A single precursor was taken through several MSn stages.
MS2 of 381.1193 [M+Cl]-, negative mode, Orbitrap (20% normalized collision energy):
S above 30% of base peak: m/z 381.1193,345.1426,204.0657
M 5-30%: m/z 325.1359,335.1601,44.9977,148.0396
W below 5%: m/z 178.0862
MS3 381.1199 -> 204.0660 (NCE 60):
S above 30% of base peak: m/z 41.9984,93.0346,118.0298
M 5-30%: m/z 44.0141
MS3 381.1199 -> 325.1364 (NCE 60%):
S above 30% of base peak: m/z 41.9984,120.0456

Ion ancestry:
C16H21ClF3N2O3- -(C5H11ClF3N)-> C11H10NO3-
C16H21ClF3N2O3- -(ClFH2)-> C16H19F2N2O3-
Question: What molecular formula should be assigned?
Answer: C16H21F3N2O3
Question: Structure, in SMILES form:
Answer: CC(C)C(NC(=O)NC1c2ccccc2OCC1CO)C(F)(F)F
